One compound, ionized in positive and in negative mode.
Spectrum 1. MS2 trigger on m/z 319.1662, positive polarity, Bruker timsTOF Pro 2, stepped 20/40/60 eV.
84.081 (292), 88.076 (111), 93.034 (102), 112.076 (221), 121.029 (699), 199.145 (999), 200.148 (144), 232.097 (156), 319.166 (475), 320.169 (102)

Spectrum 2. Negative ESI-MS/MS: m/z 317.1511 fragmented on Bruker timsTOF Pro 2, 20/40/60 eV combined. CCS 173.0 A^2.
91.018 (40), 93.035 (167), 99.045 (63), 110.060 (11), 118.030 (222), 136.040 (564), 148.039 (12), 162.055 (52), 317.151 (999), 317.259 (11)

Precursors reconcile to 318.1589 from 319.1662 as [M+H]+, 318.1584 from 317.1511 as [M-H]-.
1. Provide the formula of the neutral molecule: C17H22N2O4
2. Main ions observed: from the [M-H]- precursor, 162.055 C9H8NO2-, 136.040 C7H6NO2-, 118.030 C7H4NO-, 99.045 C5H7O2-, 93.035 C6H5O-
3. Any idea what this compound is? 2-[3-(morpholine-4-carbonyl)piperidine-1-carbonyl]phenol
4. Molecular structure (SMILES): O=C(c1ccccc1O)N1CCCC(C(=O)N2CCOCC2)C1
